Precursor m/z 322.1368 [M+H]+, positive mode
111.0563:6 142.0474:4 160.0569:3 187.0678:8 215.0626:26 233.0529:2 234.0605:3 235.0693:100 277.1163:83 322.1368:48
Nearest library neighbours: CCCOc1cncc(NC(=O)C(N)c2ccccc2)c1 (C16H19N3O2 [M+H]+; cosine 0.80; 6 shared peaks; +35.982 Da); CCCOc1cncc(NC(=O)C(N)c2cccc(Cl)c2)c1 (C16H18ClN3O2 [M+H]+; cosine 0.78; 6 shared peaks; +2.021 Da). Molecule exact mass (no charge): 321.1289. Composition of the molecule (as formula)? C16H17F2N3O2. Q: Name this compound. 2-amino-2-(2,4-difluorophenyl)-N-(5-propoxypyridin-3-yl)acetamide. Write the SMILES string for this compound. CCCOc1cncc(NC(=O)C(N)c2ccc(F)cc2F)c1. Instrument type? Bruker timsTOF Pro 2. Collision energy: 20/40/60 eV combined. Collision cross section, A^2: 180.9.
